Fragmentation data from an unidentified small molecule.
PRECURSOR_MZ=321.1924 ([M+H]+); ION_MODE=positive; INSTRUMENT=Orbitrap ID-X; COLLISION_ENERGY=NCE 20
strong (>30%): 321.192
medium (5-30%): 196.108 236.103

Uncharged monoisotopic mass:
320.1848
Formula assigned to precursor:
C16H25N4O3+
Write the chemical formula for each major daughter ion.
236.103 C11H14N3O3+; 196.108 C9H14N3O2+
Identify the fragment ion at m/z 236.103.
C11H14N3O3+
Neutral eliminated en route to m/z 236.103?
C5H11N
Give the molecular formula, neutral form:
C16H24N4O3
How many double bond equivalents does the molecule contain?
7
Anyone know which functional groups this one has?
amide, morpholine, pyrimidine
Structure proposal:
N(C(=O)Cn1c(N2CCOCC2)nc(C)cc1=O)C1CCCC1
